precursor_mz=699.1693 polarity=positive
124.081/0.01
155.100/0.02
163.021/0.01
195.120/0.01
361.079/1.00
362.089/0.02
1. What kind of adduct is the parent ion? [2M+Na]+
2. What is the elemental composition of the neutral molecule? C18H14N2O5
3. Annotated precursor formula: C36H28N4NaO10+
4. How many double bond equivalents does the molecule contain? 13
5. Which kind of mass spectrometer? Bruker timsTOF Pro 2
6. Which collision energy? 20/40/60 eV combined
7. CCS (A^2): 272.1
